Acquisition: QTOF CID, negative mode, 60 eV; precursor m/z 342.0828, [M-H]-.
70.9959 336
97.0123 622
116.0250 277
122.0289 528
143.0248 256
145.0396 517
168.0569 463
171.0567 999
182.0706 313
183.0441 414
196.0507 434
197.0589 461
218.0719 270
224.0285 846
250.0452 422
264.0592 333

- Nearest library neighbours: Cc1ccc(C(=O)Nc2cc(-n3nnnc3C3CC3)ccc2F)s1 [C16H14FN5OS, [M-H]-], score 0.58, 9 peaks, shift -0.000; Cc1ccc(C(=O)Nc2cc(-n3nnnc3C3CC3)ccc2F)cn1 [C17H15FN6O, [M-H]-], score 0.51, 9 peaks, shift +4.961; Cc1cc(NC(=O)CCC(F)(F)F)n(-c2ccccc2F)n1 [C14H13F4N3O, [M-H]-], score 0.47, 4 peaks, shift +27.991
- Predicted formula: C16H14FN5OS
- Major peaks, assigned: 168.0569 C10H6N3-, 97.0123 C5H5S-
- What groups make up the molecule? amide, benzene ring, thiophene, aryl fluoride
- Can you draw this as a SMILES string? c1(C2CC2)nnnn1-c1ccc(F)c(NC(=O)c2sccc2C)c1
